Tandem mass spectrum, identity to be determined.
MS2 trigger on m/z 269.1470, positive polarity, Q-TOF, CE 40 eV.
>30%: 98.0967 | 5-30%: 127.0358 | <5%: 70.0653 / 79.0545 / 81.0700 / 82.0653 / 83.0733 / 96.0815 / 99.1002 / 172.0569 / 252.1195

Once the [M+H]+ adduct is accounted for, M = 269.1470 - 1.0073 = 268.1397 Da.
Of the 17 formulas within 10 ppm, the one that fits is C14H18F2N2O (+3.7 ppm, RDBE 6).
Annotated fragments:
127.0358 C7H5F2+, loss of C7H14N2O
98.0967 C6H12N+, loss of C8H7F2NO
83.0733 C5H9N+, loss of C9H10F2NO
81.0700 C6H9+, loss of C8H10F2N2O
79.0545 C6H7+, loss of C8H12F2N2O
70.0653 C4H8N+, loss of C10H11F2NO
We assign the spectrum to 2-(2,6-difluorophenyl)-N-(2-methylpiperidin-3-yl)acetamide, formula C14H18F2N2O, SMILES CC1NCCCC1NC(=O)Cc1c(F)cccc1F.
